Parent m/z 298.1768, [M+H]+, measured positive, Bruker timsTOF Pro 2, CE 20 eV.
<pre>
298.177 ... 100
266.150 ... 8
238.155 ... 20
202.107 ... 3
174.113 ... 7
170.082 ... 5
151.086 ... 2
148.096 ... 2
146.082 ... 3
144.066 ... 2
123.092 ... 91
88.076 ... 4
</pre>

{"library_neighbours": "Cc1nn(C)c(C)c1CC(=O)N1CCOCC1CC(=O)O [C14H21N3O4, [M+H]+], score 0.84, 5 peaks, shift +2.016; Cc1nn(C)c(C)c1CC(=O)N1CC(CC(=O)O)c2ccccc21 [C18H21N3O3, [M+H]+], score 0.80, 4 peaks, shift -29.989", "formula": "C14H23N3O4", "neutral_losses": "CH4O (methanol) to 266.150", "smiles": "c1c(C)nn(C(C)C(=O)N(CCOC)CC(=O)OC)c1C"}
